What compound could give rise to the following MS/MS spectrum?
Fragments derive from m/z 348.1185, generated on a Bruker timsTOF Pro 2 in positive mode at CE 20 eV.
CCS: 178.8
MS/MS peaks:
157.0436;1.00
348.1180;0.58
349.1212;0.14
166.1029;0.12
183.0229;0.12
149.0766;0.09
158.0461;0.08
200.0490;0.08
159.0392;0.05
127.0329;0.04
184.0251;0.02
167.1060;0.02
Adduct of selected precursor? [M+H]+. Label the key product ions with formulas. 200.0490 C7H10N3O2S+; 166.1029 C10H13FN+; 149.0766 C10H10F+; 127.0329 C5H7N2S+. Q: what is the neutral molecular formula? C17H18FN3O2S. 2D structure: O=C(NCC1(c2cccc(F)c2)CC1)Nc1nc2c(s1)COCC2.
